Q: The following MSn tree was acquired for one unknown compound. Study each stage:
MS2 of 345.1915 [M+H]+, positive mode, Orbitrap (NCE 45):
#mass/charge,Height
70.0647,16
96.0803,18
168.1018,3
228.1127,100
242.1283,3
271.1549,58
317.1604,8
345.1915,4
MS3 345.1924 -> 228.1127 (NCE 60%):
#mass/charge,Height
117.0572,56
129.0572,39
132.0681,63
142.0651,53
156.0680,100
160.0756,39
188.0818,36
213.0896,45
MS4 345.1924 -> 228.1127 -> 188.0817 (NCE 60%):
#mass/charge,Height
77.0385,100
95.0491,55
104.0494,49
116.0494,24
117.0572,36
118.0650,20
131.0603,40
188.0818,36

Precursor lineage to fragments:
C18H25N4O3+ -(C5H11NO2)-> C13H14N3O+ -(C3H4)-> C10H10N3O+
- Formula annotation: C18H24N4O3
- Please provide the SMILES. c1cccc(-n2c(C3CCN(CC(=O)OCC)CC3)nn(C)c2=O)c1
